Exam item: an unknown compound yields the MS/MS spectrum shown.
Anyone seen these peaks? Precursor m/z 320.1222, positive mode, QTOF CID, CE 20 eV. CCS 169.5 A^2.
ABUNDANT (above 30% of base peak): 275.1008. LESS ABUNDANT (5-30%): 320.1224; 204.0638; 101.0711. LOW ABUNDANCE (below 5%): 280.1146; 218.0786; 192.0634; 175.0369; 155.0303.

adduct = [M+H]+
formula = C13H16F3N3O3
smiles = CN(CC(N)=O)CC(=O)NCc1ccccc1OC(F)(F)F
